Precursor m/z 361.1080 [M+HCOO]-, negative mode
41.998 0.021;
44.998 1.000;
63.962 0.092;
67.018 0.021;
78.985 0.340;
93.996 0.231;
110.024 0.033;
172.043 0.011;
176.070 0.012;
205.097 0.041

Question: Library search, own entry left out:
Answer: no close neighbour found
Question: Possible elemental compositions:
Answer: C13H20N2O5S (+1.6 ppm), C16H19F3OS (-3.4 ppm), C15H22Cl2N2O (-3.5 ppm), C16H25ClS2 (+3.7 ppm), C9H19F2N4O4P (-4.4 ppm); 31 CHNOPSFCl formulas within 5 ppm
Question: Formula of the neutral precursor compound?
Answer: C13H20N2O5S
Question: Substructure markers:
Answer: 41.998 = cyanate
Question: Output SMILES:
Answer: COC1(CNC(=O)c2ccoc2)CCN(S(C)(=O)=O)CC1
Question: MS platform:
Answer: Orbitrap ID-X
Question: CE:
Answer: NCE 60
